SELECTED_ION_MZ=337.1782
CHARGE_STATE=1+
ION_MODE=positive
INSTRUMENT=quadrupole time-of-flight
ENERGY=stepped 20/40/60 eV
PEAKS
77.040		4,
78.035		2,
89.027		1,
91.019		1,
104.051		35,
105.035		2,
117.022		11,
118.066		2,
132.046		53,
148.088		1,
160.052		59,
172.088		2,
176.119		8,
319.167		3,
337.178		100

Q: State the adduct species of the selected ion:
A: [M+H]+
Q: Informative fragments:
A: 105.035 = benzoyl; 77.040 = phenyl
Q: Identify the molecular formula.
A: C18H20N6O
Q: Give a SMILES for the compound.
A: Cn1nnc2cc(C(=O)Nc3cccnc3N3CCCCC3)ccc21
